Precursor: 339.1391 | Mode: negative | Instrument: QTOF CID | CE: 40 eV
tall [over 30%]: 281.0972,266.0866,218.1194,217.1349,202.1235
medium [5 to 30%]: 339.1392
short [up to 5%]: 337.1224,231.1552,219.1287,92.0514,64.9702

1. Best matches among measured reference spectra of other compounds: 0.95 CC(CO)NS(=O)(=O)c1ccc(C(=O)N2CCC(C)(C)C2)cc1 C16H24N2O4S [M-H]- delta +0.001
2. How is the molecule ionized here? [M-H]-
3. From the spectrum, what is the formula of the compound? C16H24N2O4S
4. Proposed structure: CC(O)CNS(=O)(=O)c1ccc(C(=O)N2CCCCCC2)cc1
